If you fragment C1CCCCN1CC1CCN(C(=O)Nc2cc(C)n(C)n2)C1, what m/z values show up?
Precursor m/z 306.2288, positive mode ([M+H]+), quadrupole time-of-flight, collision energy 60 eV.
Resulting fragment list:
138.0667 999
98.0966 558
110.0715 340
84.0807 118
69.0446 102
70.0646 52
95.0599 49
123.0433 49
83.0605 48
86.0968 35
122.0351 26
96.0683 25
97.0391 23
68.0499 22
